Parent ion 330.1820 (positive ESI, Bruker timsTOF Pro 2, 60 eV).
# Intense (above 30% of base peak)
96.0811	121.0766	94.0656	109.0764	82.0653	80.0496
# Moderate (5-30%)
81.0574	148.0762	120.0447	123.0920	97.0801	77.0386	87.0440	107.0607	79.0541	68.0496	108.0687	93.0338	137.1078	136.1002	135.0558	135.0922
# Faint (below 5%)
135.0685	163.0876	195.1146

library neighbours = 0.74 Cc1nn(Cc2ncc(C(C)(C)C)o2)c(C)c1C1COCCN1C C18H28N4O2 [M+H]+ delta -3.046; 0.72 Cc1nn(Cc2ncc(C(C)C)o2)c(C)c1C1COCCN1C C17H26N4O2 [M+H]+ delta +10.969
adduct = [M+H]+
neutral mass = 329.1739
candidate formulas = C12H29Cl2N5O (-0.6 ppm), C18H23N3O3 (+2.4 ppm), C13H29FNO5P (-6.1 ppm); 36 CHNOPSFCl formulas within 10 ppm
formula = C18H23N3O3
diagnostic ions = 77.0386 = phenyl
smiles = COC(=O)CCn1nc(C)c(CN2CCOc3ccccc32)c1C
